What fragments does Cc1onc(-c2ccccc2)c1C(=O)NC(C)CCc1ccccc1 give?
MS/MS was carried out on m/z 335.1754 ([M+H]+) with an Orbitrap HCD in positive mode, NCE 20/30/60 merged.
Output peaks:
43.0179 60
91.0542 419 C7H7+
95.0493 50
105.0450 22 C6H5N2+
116.0498 79 C8H6N+
144.0445 999 C9H6NO+
186.0549 401 C11H8NO2+
203.0814 131 C11H11N2O2+
335.1751 407 C21H23N2O2+
